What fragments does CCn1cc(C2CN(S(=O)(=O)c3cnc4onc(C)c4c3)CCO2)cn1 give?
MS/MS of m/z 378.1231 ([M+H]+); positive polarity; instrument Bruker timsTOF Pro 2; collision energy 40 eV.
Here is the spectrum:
strong (>30%): 133.0403 [C7H5N2O+] 150.1031 [C8H12N3+] 151.0511 181.1217
medium (5-30%): 97.0767 [C5H9N2+] 109.0765 [C6H9N2+] 123.0922 [C7H11N2+] 125.0713 [C6H9N2O+] 135.0558 [C7H7N2O+] 178.0980 [C9H12N3O+] 180.1137 [C9H14N3O+] 197.0024 [C7H5N2O3S+]
CCS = 190.4
